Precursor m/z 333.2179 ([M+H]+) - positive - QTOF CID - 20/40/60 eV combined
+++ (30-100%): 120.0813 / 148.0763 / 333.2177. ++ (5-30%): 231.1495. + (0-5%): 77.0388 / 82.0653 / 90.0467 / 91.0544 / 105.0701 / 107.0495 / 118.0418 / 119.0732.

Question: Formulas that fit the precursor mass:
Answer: C19H28N2O3 (+1.9 ppm), C9H26F2N8O3 (+3.1 ppm), C19H31ClF2 (+7.2 ppm); 19 CHNOPSFCl formulas within 10 ppm
Question: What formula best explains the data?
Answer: C19H28N2O3
Question: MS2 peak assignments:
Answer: 231.1495 C14H19N2O+, 148.0763 C9H10NO+, 120.0813 C8H10N+
Question: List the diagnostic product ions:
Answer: 91.0544 = benzyl/tropylium, 77.0388 = phenyl
Question: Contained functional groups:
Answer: amide, tertiary amine, benzene ring, piperidine
Question: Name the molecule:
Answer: N-methyl-4-({4-[(oxolan-2-yl)methoxy]piperidin-1-yl}methyl)benzamide
Question: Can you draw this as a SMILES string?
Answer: CNC(=O)c1ccc(CN2CCC(OCC3CCCO3)CC2)cc1
